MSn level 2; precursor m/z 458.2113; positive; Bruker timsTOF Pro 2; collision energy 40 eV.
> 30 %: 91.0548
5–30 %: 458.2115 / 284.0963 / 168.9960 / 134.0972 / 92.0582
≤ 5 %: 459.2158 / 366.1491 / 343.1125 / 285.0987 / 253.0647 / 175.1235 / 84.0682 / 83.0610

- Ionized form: [M+H]+
- Proposed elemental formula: C24H31N3O4S
- Known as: 4-{3-[(4-benzylpiperazin-1-yl)sulfonyl]benzoyl}-2,6-dimethylmorpholine
- Canonical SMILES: CC1CN(C(=O)c2cccc(S(=O)(=O)N3CCN(Cc4ccccc4)CC3)c2)CC(C)O1
